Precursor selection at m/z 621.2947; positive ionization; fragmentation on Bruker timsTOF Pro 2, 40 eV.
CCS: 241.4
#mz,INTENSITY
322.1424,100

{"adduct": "[2M+Na]+", "formula": "C18H21NO3"}
